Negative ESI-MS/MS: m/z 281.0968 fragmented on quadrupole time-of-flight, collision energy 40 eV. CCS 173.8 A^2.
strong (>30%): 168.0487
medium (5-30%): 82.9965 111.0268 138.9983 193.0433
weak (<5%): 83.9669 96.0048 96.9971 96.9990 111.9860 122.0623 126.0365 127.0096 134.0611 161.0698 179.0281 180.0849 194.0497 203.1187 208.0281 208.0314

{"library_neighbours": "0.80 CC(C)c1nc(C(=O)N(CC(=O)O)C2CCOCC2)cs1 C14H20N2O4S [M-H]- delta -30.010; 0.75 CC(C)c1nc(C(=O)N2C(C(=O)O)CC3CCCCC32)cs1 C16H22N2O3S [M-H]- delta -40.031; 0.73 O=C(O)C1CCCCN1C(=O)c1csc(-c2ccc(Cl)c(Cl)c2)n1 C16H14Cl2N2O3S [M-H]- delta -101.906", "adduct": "[M-H]-", "neutral_mass": "282.1038", "candidate_formulas": "C11H12F2N6O (0.0 ppm), C13H18N2O3S (+0.9 ppm), C9H17F2N4O2P (-5.8 ppm), C14H19O4P (+7.0 ppm); 32 CHNOPSFCl formulas within 10 ppm", "formula": "C13H18N2O3S", "smiles": "CC(C)c1nc(C(=O)N(CC(=O)O)CC2CC2)cs1"}
